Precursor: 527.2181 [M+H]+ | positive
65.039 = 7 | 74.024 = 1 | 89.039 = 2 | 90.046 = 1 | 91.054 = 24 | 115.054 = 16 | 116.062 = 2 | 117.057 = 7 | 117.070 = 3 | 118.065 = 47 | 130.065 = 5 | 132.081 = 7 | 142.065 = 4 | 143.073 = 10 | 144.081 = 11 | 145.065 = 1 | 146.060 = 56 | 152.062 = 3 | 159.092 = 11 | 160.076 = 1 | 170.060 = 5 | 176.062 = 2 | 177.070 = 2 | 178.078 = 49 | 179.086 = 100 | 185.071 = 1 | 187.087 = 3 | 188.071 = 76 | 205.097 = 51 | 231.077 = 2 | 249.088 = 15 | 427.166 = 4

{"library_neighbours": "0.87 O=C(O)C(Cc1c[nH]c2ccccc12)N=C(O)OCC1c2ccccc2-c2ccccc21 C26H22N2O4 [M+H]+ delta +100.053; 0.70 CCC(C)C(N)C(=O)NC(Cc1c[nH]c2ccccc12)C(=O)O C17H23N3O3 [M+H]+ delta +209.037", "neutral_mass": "526.2104", "formula": "C31H30N2O6", "precursor_ion": "C31H31N2O6+", "class": "Benzenoids > Fluorenes", "smiles": "c12ccccc1-c1ccccc1C2COC(=O)NC(Cc1cn(C(=O)OC(C)(C)C)c2ccccc12)C(=O)O", "name": "Fmoc-D-Trp(Boc)-OH", "instrument": "Orbitrap ID-X, MSn scans merged into one pseudo-MS2", "collision_energy": "stepped or merged NCE 15/20/40/60"}
